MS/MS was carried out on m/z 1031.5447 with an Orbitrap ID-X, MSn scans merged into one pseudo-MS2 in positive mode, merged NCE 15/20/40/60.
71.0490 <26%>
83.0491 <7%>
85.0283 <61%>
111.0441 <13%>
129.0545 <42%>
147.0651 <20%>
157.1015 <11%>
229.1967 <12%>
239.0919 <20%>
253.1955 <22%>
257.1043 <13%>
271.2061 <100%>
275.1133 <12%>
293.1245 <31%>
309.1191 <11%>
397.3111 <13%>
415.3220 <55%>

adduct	[M+H]+
formula	C51H82O21
fragments	129.0545 C6H9O3+, 85.0283 C4H5O2+, 71.0490 C4H7O+
smiles	CC1=C(CCC(C)COC2OC(CO)C(O)C(O)C2O)OC2CC3C4CC=C5CC(OC6OC(CO)C(OC7OC(C)C(O)C(O)C7O)C(O)C6OC6OC(C)C(O)C(O)C6O)CCC5(C)C4CCC3(C)C12
name	Pseudoprotodioscin
